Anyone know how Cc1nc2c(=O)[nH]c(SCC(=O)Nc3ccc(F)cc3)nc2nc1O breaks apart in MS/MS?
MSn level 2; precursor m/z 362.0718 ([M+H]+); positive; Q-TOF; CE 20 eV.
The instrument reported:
175.0502/7, 194.0025/5, 223.0290/22, 251.0239/100 = C9H7N4O3S+
Collision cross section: 184.8
